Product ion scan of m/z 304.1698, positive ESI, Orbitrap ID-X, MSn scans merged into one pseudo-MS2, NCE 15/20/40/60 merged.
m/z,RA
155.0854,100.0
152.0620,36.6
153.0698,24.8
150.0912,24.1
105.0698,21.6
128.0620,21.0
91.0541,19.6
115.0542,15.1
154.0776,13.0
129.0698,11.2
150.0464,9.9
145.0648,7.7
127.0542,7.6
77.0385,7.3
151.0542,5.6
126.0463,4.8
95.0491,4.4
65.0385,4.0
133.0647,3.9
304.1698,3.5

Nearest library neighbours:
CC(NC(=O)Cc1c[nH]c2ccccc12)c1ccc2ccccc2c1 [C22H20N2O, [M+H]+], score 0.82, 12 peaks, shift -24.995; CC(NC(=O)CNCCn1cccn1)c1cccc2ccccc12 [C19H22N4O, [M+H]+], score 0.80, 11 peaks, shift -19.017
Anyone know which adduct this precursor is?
[M+H]+
Calc. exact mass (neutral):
303.1623
Chemical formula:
C21H21NO
Write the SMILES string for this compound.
CC(NC(=O)CCc1ccccc1)c1ccc2ccccc2c1
Record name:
N-[1-(2-naphthyl)ethyl]-3-phenylpropanamide
